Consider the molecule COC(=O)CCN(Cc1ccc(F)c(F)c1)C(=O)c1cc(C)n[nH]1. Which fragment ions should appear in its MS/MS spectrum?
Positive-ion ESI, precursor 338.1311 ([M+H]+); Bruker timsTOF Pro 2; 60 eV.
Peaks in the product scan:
ProductMz Abund     label
=============================
127.036   100       C7H5F2+
109.041   14
107.030   8
101.021   13
